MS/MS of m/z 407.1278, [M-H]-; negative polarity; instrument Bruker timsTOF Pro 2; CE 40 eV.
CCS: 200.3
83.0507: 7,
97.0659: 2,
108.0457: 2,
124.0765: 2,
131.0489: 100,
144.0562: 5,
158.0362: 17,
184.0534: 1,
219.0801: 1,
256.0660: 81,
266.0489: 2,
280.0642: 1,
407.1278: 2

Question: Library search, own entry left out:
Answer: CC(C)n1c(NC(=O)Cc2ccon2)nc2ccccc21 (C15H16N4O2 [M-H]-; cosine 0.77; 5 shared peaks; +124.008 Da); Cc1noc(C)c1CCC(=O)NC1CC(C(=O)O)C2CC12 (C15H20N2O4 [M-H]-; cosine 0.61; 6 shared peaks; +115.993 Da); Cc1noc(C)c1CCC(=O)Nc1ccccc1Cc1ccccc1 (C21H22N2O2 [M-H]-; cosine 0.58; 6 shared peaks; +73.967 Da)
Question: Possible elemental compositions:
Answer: C22H21ClN4O2 (-0.6 ppm), C13H23ClFN8O2P (-0.8 ppm), C20H22F6S (+1.1 ppm), C14H26Cl2N8S (-6.7 ppm); 188 CHNOPSFCl formulas within 10 ppm
Question: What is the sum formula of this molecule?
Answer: C22H21ClN4O2
Question: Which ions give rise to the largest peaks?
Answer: 256.0660 C14H11ClN3-; 158.0362 C8H4N3O-; 144.0562 C8H6N3-
Question: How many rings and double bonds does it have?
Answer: 14
Question: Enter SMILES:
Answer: Cc1onc(C)c1CCC(=O)Nc1nc2ccccc2n1Cc1ccc(Cl)cc1
